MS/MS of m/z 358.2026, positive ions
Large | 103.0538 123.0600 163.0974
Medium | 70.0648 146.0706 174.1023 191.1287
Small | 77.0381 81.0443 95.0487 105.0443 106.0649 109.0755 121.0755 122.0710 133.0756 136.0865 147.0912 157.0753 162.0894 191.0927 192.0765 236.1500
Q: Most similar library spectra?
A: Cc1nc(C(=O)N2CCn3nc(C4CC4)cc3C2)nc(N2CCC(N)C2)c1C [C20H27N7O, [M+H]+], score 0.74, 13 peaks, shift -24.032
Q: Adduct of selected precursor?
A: [M+H]+
Q: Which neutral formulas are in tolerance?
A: C15H33Cl2N3O2 (+1.0 ppm), C14H33ClN3O3P (+1.4 ppm), C19H24FN5O (-3.3 ppm), C11H26ClF2N9 (-4.1 ppm); 19 CHNOPSFCl formulas within 5 ppm
Q: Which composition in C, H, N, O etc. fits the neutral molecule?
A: C19H24FN5O
Q: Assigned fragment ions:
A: 191.1287 C10H15N4+; 174.1023 C10H12N3+; 163.0974 C8H11N4+; 157.0753 C10H9N2+; 146.0706 C8H8N3+; 123.0600 C8H8F+; 103.0538 C8H7+; 70.0648 C4H8N+
Q: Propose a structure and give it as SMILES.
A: c1(F)ccccc1C(C)NC1CCN(c2nc(C(N)=O)nc(C)c2C)C1
Q: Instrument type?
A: Orbitrap ID-X
Q: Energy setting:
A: NCE 60%
